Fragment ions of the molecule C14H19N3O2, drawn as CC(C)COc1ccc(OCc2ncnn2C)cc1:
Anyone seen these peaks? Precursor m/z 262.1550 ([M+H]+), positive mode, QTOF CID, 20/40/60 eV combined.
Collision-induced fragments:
mz: 82.041,84.055,96.056,97.064,110.037,123.045,166.099,188.082,205.085,206.093,262.156
int: 2,3,59,77,34,3,8,6,3,32,100
CCS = 171.5
